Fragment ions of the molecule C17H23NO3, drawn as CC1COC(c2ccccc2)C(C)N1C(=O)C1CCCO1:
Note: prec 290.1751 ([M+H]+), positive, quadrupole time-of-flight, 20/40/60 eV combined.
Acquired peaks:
290.175: 100 C17H24NO3+ | 192.139: 34 C12H18NO+ | 134.097: 32 C9H12N+ | 71.049: 29 C4H7O+ | 156.102: 28 C8H14NO2+ | 117.070: 14 C9H9+ | 115.055: 8 C9H7+ | 91.054: 7 C7H7+ | 174.128: 5 C12H16N+ | 157.086: 4 C8H13O3+ | 262.179: 4 C16H24NO2+ | 86.060: 3 C4H8NO+ | 232.133: 2 C14H18NO2+.
Collision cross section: 165.2
